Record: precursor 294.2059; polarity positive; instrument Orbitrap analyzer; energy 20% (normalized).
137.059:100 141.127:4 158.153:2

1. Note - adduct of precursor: [M+H]+
2. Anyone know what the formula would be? C17H27NO3
3. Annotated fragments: 141.127 C9H17O+; 137.059 C8H9O2+
4. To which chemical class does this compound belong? Methoxyphenols
5. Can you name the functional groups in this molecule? amide; phenol; methoxy; benzene ring; long alkyl chain
6. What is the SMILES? CCCCCCCCC(=O)NCc1ccc(O)c(OC)c1
7. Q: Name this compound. Nonivamide
